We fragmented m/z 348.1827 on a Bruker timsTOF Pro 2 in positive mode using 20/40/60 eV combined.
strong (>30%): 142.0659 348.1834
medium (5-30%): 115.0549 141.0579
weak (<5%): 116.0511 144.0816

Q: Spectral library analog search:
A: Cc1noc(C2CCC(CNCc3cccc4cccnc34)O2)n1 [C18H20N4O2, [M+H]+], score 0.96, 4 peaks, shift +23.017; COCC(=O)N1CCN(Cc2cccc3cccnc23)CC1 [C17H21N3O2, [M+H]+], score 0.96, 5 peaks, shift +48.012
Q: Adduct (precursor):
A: [M+H]+
Q: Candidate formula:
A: C20H21N5O
Q: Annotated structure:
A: O=C(c1cnc(C)cn1)N1CCN(Cc2cccc3cccnc23)CC1
